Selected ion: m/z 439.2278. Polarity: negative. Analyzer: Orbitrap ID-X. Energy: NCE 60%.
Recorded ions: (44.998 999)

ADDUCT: [M+HCOO]-
NEUTRAL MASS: 394.2290
FORMULA: C21H34N2O3S
PRECURSOR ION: C22H35N2O5S-
GROUPS: sulfone; urea; piperidine
SMILES: O=C(NCC12CC3CC(CC(C3)C1)C2)N1CCC2(CC1)CCS(=O)(=O)CC2
